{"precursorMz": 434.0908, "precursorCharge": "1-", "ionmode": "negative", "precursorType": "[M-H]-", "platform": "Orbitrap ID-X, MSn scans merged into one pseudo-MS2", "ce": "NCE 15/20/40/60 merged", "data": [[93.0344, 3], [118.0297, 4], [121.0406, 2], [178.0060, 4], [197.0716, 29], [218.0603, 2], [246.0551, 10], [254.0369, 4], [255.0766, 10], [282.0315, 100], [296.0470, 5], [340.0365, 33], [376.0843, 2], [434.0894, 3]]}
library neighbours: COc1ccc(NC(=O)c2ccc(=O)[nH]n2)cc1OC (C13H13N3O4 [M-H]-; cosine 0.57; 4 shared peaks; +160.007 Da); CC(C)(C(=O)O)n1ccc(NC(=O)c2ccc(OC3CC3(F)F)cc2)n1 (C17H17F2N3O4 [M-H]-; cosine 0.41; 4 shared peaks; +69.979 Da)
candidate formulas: C23H18ClN3O4 (-1.2 ppm), C14H26ClNO10S (+3.4 ppm), C19H19F2N5OS2 (-4.2 ppm); 131 CHNOPSFCl formulas within 5 ppm
formula: C23H18ClN3O4
class: Organoheterocyclic compounds > Quinolines and derivatives > Hydroxyquinolines
smiles: O=C(O)COc1ccccc1C(Nc1ccccn1)c1cc(Cl)c2cccnc2c1O
name: Mcl1-IN-1
